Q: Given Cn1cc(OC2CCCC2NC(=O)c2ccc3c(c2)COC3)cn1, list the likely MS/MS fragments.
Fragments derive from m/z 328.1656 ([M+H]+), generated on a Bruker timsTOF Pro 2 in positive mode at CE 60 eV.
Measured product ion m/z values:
{"masses": [65.040, 90.047, 91.055, 99.056, 119.050, 147.045],
 "heights": [2, 2, 100, 2, 44, 7]}
Ion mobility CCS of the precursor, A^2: 182.2
